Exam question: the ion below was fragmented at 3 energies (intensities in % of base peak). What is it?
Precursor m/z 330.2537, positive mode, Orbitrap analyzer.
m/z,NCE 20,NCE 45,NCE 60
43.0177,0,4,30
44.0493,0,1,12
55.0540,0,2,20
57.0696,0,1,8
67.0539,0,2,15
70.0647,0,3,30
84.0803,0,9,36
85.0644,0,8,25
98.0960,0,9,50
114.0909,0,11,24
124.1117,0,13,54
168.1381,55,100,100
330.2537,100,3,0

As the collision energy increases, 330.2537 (C20H32N3O+) gives way to 168.1381 (C10H18NO+) as the dominant ion.
{"adduct": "[M+H]+", "fragments": "168.1381 C10H18NO+; 124.1117 C8H14N+; 114.0909 C6H12NO+; 98.0960 C6H12N+; 85.0644 C5H9O+; 84.0803 C5H10N+; 70.0647 C4H8N+; 67.0539 C5H7+", "formula": "C20H31N3O", "smiles": "c1ccc(N2CCN(C3CCN(CC4CCCO4)CC3)CC2)cc1"}
